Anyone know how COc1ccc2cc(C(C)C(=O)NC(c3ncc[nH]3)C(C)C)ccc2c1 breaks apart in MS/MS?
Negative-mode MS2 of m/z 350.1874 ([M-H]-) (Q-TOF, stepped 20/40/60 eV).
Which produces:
peak_list = [(121.0774, 313, "C7H9N2-"), (138.1039, 663, "C7H12N3-"), (169.0664, 1000, "C12H9O-"), (170.0733, 719), (185.0964, 83, "C13H13O-"), (228.1028, 212, "C14H14NO2-"), (350.1883, 872, "C21H24N3O2-")]
